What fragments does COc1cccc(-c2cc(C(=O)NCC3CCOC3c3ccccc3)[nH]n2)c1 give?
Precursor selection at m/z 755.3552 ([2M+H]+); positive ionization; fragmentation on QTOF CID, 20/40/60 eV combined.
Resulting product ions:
201.066 : 1000 = C11H9N2O2+
378.182 : 869 = C22H24N3O3+
230.093 : 839 = C12H12N3O2+
218.093 : 68 = C11H12N3O2+
219.077 : 39
143.087 : 28 = C11H11+
